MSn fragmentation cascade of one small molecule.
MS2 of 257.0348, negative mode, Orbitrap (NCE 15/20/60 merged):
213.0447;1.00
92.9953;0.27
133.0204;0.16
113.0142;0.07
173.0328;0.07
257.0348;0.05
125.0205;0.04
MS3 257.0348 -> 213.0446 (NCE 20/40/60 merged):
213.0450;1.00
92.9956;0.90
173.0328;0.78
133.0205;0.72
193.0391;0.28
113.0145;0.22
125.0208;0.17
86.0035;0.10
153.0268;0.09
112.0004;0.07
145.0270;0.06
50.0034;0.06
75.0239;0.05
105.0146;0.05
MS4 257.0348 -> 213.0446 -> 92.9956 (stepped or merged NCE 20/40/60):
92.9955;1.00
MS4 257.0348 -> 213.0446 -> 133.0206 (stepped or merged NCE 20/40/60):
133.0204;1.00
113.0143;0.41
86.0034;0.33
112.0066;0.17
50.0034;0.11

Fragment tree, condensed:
C8H6F5N2O2- -(CO2)-> C7H6F5N2- -(F4H4)-> C7H2FN2-
adduct	[M-H]-
formula	C8H7F5N2O2
name	5-(difluoromethyl)-1-ethyl-3-(trifluoromethyl)-1H-pyrazole-4-carboxylic acid
smiles	CCn1nc(C(F)(F)F)c(C(=O)O)c1C(F)F
